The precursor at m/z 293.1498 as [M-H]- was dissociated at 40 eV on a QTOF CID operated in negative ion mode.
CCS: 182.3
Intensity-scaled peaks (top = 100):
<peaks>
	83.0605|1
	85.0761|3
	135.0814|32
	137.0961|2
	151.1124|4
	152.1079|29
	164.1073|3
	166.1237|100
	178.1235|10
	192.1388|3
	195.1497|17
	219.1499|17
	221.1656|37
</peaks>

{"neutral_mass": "294.1580", "precursor_ion": "C15H21N2O4-", "fragments": "221.1656 C13H21N2O-, 219.1499 C13H19N2O-, 195.1497 C11H19N2O-, 178.1235 C11H16NO-, 166.1237 C10H16NO-, 152.1079 C9H14NO-, 151.1124 C10H15O-, 135.0814 C9H11O-", "formula": "C15H22N2O4", "rdbe": "6", "groups": "carboxylic acid; amide; piperazine", "smiles": "O=C(O)C(=O)N1CCN(C(=O)CC2CC3CCC2C3)CC1"}
